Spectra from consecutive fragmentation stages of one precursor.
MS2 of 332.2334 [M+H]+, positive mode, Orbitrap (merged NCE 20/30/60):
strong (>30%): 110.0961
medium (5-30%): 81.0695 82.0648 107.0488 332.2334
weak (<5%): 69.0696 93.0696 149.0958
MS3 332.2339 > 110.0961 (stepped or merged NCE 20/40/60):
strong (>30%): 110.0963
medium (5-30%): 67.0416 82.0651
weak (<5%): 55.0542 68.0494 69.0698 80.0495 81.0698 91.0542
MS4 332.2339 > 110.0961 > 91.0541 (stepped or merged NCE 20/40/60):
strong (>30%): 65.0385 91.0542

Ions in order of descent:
C19H30N3O2+ -(C12H18N2O2)-> C7H12N+ -(H5N)-> C7H7+
Q: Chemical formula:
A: C19H29N3O2
Q: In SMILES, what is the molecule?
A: CC(C)Oc1cccc(CNC(=O)CNC2CCNC23CCC3)c1
